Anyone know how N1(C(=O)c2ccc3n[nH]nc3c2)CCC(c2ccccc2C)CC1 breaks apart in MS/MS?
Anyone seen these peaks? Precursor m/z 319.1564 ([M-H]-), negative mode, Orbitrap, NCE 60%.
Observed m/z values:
41.9982 / 10 | 50.0033 / 4 | 65.0029 / 5 | 65.0267 / 5 | 65.9982 / 5 | 88.0189 / 6 | 89.0268 / 100 | 90.0346 / 74 | 92.0139 / 8 | 103.0425 / 5 | 105.0217 / 10 | 115.0299 / 4 | 116.0139 / 9 | 117.0218 / 29 | 117.0329 / 18 | 118.0296 / 18 | 145.0405 / 10 | 159.0560 / 7 | 291.1503 / 13 | 319.1564 / 30
